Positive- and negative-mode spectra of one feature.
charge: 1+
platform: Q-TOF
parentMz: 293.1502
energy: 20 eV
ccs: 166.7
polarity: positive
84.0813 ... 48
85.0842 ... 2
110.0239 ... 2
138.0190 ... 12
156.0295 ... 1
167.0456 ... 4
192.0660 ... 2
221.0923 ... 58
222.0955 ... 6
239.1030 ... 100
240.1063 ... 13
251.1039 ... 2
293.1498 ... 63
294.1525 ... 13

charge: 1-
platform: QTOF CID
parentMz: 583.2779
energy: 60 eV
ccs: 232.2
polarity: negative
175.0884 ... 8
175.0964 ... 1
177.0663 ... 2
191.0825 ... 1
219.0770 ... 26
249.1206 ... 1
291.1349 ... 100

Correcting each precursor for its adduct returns 292.1429 from 293.1502 as [M+H]+, 292.1426 from 583.2779 as [2M-H]-.
Which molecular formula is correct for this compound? C15H20N2O4. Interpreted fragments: from the [M+H]+ precursor, 239.1030 C11H15N2O4+, 221.0923 C11H13N2O3+, 167.0456 C7H7N2O3+, 138.0190 C6H4NO3+, 84.0813 C5H10N+. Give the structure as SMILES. O=C(c1cc(O)cc(O)n1)N1CCCC(OCC2CC2)C1.
